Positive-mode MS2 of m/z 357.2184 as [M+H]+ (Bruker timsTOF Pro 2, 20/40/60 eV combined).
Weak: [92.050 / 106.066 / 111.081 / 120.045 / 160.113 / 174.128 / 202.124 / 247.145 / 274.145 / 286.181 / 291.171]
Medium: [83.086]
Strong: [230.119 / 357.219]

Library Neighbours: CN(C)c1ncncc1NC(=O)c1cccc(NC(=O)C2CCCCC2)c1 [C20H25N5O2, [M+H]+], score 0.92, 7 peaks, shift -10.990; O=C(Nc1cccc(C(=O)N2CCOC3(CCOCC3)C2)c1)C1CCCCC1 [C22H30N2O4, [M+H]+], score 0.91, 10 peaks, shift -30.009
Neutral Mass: 356.2100
Formula: C21H28N2O3
Precursor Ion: C21H29N2O3+
Smiles: O=C(Nc1cccc(C(=O)N2CCOC3(CCC3)C2)c1)C1CCCCC1
